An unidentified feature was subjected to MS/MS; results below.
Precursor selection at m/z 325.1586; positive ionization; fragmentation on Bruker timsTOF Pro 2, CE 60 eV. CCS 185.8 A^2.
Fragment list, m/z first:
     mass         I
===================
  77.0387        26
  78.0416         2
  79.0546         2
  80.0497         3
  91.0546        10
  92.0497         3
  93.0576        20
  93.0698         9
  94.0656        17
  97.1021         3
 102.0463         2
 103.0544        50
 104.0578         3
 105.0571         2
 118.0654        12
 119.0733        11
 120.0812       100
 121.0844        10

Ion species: [M+H]+
So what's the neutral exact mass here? 324.1508
Can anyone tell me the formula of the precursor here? C16H25N2O3S+
Give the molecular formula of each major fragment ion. 120.0812 C8H10N+, 103.0544 C8H7+, 77.0387 C6H5+
What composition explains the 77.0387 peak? C6H5+
Which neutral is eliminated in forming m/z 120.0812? C8H15NO3S
Characteristic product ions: 91.0546 = benzyl/tropylium; 77.0387 = phenyl
Assigned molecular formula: C16H24N2O3S
rdbe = 6
Q: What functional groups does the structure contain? amide, sulfonamide, benzene ring
What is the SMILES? CCc1ccc(NC(=O)CC2CCCCC2)cc1S(N)(=O)=O
